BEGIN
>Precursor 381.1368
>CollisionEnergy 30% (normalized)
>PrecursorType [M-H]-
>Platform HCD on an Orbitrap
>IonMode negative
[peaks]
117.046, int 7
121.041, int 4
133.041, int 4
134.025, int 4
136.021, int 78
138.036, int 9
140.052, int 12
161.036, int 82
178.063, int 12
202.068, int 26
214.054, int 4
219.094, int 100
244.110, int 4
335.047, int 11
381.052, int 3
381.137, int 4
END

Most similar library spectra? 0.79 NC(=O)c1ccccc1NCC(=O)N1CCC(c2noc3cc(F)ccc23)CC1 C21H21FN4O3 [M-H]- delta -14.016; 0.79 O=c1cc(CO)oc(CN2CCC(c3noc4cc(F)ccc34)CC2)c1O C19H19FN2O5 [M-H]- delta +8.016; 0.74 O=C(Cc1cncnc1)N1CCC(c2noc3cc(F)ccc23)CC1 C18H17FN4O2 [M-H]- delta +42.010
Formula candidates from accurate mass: C20H19FN4O3 (-0.1 ppm), C20H27FO2S2 (+1.1 ppm), C8H19F5N10S (+1.5 ppm), C16H28Cl2F4O (-3.3 ppm); 57 CHNOPSFCl formulas within 5 ppm
Formula: C20H19FN4O3
Structure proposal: O=C(NCC(=O)N1CCC(c2noc3cc(F)ccc23)CC1)c1cccnc1
